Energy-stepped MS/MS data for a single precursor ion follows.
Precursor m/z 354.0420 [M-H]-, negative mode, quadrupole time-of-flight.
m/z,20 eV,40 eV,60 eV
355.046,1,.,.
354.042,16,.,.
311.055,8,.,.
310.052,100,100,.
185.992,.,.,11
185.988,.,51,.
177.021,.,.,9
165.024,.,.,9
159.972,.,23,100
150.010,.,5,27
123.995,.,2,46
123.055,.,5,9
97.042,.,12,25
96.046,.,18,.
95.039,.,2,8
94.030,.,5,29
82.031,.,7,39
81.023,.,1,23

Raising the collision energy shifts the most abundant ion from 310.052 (C14H14Cl2N3O-) to 159.972 (C6H4Cl2N-).
Assign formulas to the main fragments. 310.052 C14H14Cl2N3O-, 185.988 C8H6Cl2N-, 159.972 C6H4Cl2N-, 150.010 C8H5ClN-, 123.995 C6H3ClN-, 97.042 C4H5N2O-, 94.030 C5H4NO-, 82.031 C4H4NO-
Top-ranked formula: C15H15Cl2N3O3
Identify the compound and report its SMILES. O=C(O)c1coc(CN2CCN(c3ccc(Cl)cc3Cl)CC2)n1
Identify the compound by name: 2-{[4-(2,4-dichlorophenyl)piperazin-1-yl]methyl}-1,3-oxazole-4-carboxylic acid
